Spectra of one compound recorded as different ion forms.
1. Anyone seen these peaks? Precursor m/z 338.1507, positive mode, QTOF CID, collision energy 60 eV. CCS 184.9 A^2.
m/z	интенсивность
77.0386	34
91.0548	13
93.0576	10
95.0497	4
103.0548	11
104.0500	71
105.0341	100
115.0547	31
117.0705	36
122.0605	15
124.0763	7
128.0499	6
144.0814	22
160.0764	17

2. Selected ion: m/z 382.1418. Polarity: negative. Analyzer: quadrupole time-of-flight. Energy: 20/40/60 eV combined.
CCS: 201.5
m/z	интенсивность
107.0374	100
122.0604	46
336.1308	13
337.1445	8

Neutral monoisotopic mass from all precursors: 337.1434 from 338.1507 as [M+H]+; 337.1436 from 382.1418 as [M+HCOO]-.
1. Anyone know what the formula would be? C19H19N3O3
2. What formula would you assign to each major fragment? from the [M+H]+ precursor, 160.0764 C10H10NO+; 144.0814 C10H10N+; 105.0341 C7H5O+; 104.0500 C7H6N+; 77.0386 C6H5+
3. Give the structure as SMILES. c1cc(NC(=O)NCCc2coc(-c3ccccc3)n2)ccc1OC
